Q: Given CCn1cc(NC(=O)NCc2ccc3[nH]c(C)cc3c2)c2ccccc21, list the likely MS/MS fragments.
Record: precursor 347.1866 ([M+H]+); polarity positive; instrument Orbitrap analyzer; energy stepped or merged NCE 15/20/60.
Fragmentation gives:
30-100% at m/z 144.080 [C10H10N+].
5-30% at m/z 160.099 [C10H12N2+],204.113 [C11H14N3O+],216.113 [C12H14N3O+],347.184.
0-5% at m/z 131.060 [C8H7N2+],161.106,187.086 [C11H11N2O+].
